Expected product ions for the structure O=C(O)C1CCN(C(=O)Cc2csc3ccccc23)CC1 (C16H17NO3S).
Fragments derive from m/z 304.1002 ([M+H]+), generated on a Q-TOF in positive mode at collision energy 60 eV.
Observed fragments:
77.039	2	C6H5+
82.066	2	C5H8N+
84.081	9	C5H10N+
94.066	3	C6H8N+
103.055	7
112.076	5	C6H10NO+
115.055	3
147.027	100	C9H7S+
Ion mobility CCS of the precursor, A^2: 169.4
